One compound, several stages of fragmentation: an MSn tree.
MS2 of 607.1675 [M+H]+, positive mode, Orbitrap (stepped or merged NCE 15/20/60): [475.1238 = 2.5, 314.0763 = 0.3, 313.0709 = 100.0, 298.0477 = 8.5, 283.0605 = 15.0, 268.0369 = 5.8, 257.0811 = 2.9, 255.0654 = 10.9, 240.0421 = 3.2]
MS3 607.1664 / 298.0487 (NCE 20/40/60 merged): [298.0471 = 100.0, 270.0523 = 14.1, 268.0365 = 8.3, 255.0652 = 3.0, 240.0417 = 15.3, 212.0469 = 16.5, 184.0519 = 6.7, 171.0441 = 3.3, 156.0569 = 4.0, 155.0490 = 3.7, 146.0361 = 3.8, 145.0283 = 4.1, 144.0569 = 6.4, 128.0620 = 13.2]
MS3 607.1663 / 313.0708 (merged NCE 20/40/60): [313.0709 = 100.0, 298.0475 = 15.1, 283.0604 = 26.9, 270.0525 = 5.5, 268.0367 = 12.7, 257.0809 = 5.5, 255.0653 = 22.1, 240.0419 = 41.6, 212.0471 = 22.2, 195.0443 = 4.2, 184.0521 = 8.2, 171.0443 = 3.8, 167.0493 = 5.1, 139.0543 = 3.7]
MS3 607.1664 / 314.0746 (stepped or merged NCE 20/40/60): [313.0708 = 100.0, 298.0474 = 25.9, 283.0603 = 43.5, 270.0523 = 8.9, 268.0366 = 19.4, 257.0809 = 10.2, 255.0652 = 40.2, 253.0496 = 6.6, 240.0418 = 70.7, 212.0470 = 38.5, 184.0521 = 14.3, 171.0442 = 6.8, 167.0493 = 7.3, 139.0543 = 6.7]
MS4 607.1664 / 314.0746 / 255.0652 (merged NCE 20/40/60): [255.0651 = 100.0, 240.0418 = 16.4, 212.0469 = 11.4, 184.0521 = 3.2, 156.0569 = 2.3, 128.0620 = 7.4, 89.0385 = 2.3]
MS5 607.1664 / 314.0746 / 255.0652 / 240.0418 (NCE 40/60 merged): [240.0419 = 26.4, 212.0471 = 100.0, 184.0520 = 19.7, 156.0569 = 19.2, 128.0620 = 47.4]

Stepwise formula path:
C28H31O15+, minus C12H21O9 gives C16H10O6+
C28H31O15+, minus C11H18O9 gives C17H13O6+
Elemental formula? C28H30O15
Identify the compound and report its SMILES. COc1cc2c(=O)c(-c3ccc4c(c3)OCO4)coc2cc1OC1OC(COC2OCC(O)(CO)C2O)C(O)C(O)C1O
